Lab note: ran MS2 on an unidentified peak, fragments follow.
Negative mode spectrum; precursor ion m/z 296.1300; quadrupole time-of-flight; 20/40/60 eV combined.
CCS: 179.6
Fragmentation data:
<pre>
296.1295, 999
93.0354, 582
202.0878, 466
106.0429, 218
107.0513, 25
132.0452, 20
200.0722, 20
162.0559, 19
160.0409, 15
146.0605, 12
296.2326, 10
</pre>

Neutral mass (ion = [M-H]-): 296.1300 + 1.0073 = 297.1373 Da.
Of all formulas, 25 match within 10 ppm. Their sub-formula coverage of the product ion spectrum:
C11H19N7OS +0.3 ppm, 100%
C18H19NO3 +2.6 ppm, 100%
C13H20ClN5O +5.5 ppm, 100%
C12H20N5O2P +6.1 ppm, 100%
C11H16FN7O2 +7.8 ppm, 100%
Equal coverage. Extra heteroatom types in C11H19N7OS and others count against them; C18H19NO3 stands (+2.6 ppm, RDBE 10).
Diagnostic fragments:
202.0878 C12H12NO2-, loss of C6H6O
106.0429 C7H6O-, loss of C11H12NO2
93.0354 C6H5O-, loss of C12H13NO2
The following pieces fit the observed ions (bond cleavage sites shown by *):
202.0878 *C1CCN(C(=O)c2ccc(C)c(O)c2)C1
106.0429 *c1ccc(C)c(O)c1
93.0354 *Oc1ccccc1
The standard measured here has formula C18H19NO3 and structure Cc1ccc(C(=O)N2CCC(Oc3ccccc3)C2)cc1O.
